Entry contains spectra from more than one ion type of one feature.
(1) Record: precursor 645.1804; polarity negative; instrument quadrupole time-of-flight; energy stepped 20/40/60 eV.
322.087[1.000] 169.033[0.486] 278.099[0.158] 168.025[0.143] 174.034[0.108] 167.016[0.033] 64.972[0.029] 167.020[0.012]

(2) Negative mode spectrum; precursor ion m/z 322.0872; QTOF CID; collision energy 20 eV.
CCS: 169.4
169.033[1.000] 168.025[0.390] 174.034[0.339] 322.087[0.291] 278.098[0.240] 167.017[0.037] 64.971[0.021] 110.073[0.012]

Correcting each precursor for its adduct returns 323.0938 from 645.1804 as [2M-H]-, 323.0945 from 322.0872 as [M-H]-.
1. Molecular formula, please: C14H17N3O4S
2. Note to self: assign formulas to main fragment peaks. from the [M-H]- precursor, 278.098 C13H16N3O2S-; 174.034 C5H8N3O2S-; 169.033 C8H9O2S-; 167.017 C8H7O2S-
3. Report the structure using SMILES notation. CCc1ccc(S(=O)(=O)N(C)c2cnn(C)c2)cc1C(=O)O
